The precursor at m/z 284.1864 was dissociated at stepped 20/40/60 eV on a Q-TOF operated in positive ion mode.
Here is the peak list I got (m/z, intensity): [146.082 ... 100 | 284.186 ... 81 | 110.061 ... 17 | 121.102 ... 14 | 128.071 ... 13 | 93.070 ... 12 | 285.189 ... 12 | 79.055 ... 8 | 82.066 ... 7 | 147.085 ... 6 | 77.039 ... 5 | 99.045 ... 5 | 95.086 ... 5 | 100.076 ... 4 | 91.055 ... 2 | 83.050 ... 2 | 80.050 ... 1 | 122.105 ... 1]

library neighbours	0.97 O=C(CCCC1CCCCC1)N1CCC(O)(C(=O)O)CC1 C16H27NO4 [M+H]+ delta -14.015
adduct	[M+H]+
candidate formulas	C8H25N7O2S (+0.3 ppm), C15H25NO4 (+2.7 ppm), C9H26N5O3P (+6.3 ppm); 11 CHNOPSFCl formulas within 10 ppm
formula	C15H25NO4
rdbe	4
smiles	O=C(CCCC1CCCC1)N1CCC(O)(C(=O)O)CC1
name	1-(4-cyclopentylbutanoyl)-4-hydroxypiperidine-4-carboxylic acid
